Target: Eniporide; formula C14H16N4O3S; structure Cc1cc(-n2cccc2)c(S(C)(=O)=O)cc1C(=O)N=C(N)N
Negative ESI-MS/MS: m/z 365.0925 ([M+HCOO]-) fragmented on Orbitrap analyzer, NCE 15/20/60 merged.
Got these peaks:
41.998 28
78.985 4
277.064 43
319.086 100
